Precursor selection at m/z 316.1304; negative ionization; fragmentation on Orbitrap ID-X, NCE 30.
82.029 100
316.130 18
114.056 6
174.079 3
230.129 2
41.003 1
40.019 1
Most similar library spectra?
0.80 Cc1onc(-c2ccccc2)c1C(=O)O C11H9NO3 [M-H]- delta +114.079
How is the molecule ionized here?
[M-H]-
Formulas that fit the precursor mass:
C16H19N3O4 (+0.4 ppm), C8H21ClFN7O3 (-0.5 ppm), C16H25ClFNS (-1.1 ppm), C17H15N7 (-3.8 ppm), C19H18F3N (-4.6 ppm); 21 CHNOPSFCl formulas within 5 ppm
Candidate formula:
C16H19N3O4
Annotate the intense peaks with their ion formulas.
174.079 C10H10N2O-; 114.056 C5H8NO2-; 82.029 C4H4NO-
Please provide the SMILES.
Cc1cc(-n2c(C)cc(C(=O)N3CCCC3C(=O)O)c2C)no1
